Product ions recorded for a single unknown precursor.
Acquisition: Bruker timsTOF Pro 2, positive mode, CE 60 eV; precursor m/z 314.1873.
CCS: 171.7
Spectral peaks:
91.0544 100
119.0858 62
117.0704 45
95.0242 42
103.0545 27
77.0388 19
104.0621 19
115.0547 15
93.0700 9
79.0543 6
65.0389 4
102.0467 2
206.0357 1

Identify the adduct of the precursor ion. [M+H]+
Candidate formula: C18H23N3O2
Name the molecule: N-[2-(4-methylphenyl)ethyl]-N-[(oxolan-2-yl)methyl]-1H-pyrazole-3-carboxamide
Structure, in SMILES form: Cc1ccc(CCN(CC2CCCO2)C(=O)c2cc[nH]n2)cc1
